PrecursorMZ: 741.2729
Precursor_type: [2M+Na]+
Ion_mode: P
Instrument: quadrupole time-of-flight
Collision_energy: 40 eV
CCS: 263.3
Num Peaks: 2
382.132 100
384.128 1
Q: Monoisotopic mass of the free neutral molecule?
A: 359.1416
Q: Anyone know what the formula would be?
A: C17H21N5O2S
Q: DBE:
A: 10
